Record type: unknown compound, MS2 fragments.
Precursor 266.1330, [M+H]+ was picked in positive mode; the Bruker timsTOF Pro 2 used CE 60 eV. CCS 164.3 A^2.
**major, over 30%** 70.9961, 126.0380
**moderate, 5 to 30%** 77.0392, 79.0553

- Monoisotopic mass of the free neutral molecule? 265.1249
- Precursor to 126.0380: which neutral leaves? C7H12N2O
- Give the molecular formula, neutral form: C13H19N3OS
- How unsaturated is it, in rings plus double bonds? 6
- Which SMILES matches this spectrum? C#CC(NC(=O)NCc1csc(CC)n1)C(C)C
- What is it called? 1-[(2-ethyl-1,3-thiazol-4-yl)methyl]-3-(4-methylpent-1-yn-3-yl)urea
